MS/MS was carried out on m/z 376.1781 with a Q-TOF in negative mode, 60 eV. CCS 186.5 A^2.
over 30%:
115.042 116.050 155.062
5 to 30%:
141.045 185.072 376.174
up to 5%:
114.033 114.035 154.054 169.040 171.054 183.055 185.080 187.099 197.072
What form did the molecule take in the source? [M-H]-
Calc. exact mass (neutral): 377.1852
Formula, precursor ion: C21H22N5O2-
m/z 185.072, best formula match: C11H9N2O-
Proposed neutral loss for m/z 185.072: C10H13N3O
Write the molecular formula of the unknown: C21H23N5O2
Calc. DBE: 13
Elucidated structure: C1COC(c2ccnc(N3CCCC3)n2)CN1C(=O)c1ccc2[nH]ccc2c1
